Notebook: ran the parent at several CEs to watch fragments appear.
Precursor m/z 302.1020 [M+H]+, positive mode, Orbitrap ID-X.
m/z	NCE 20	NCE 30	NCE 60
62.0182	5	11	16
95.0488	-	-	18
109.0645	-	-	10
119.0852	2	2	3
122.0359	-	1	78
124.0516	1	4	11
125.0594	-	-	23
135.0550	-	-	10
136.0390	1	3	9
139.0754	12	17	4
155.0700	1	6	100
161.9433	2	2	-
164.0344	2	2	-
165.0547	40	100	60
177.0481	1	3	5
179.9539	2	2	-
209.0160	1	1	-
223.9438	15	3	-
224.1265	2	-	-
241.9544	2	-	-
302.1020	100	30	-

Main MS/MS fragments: 165.0547 C9H9O3+, 139.0754 C8H11O2+, 125.0594 C7H9O2+, 124.0516 C7H8O2+, 122.0359 C7H6O2+, 95.0488 C6H7O+
Which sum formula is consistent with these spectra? C16H15NO5
Write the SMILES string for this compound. COc1cc(OC)cc(C(=O)Nc2ccc3c(c2)OCO3)c1
Can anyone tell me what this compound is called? N-(1,3-benzodioxol-5-yl)-3,5-dimethoxybenzamide
